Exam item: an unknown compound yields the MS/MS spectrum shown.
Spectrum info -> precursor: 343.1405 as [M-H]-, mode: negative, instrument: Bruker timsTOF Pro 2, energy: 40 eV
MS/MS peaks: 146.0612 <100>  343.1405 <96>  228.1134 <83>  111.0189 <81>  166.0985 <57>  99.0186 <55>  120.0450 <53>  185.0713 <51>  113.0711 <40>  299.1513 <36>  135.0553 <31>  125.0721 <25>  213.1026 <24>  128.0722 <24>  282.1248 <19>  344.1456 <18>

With [M-H]- as the ion type, we get M = 343.1405 + 1.0073 = 344.1478.
10 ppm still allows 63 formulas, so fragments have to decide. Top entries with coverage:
C11H21N8O3P +1.0 ppm, 97%
C17H20N4O4 -2.0 ppm, 97%
C10H17FN10O3 +2.5 ppm, 97%
C10H20N10O2S -4.0 ppm, 97%
C13H16N10O2 +5.8 ppm, 97%
No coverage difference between C17H20N4O4 and C13H16N10O2 was observed; formula = C17H20N4O4 (-2.0 ppm, RDBE 10).
Working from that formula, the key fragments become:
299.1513 C16H19N4O2-, loss of CO2
185.0713 C11H9N2O-, loss of C6H10N2O3
166.0985 C8H12N3O-, loss of C9H7NO3
146.0612 C9H8NO-, loss of C8H11N3O3
135.0553 C7H7N2O-, loss of C10H12N2O3
125.0721 C6H9N2O-, loss of C11H10N2O3
120.0450 C7H6NO-, loss of C10H13N3O3
111.0189 C4H3N2O2-, loss of C13H16N2O2
99.0186 C3H3N2O2-, loss of C14H16N2O2
Substructure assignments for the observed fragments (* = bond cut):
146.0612 *CCN(*)C(=O)c1ccccc1
125.0721 *NC(=O)C1(C)CCCN1*
120.0450 *N(*)C(=O)c1ccccc1
111.0189 *CCc1nc(=O)o[nH]1
Final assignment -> 1-benzoyl-2-methyl-N-[2-(5-oxo-2,5-dihydro-1,2,4-oxadiazol-3-yl)ethyl]pyrrolidine-2-carboxamide, C17H20N4O4, CC1(C(=O)NCCc2nc(=O)o[nH]2)CCCN1C(=O)c1ccccc1
